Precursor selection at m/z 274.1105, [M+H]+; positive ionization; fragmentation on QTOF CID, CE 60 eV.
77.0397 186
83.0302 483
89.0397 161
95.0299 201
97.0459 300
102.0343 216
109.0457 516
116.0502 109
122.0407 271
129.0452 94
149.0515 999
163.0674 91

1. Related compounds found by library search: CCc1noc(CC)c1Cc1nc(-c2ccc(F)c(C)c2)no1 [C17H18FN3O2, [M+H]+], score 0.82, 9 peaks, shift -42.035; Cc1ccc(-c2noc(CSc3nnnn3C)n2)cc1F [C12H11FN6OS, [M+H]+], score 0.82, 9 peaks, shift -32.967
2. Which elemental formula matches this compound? C13H12FN5O
3. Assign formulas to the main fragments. 149.0515 C8H6FN2+; 129.0452 C8H5N2+; 109.0457 C7H6F+; 97.0459 C6H6F+; 95.0299 C6H4F+
4. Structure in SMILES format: Cc1ccc(-c2noc(CCn3cncn3)n2)c(F)c1
